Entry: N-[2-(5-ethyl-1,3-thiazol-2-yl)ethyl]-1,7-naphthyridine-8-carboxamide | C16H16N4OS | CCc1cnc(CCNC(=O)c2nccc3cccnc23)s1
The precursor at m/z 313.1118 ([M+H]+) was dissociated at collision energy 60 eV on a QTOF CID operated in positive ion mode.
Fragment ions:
abundant [30-100%]: 129.045 [C8H5N2+]	140.053 [C7H10NS+] | less abundant [5-30%]: 125.030 [C6H7NS+]	102.034	87.027 | low abundance [0-5%]: 85.011	70.995	131.061 [C8H7N2+]	147.056
CCS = 172.6
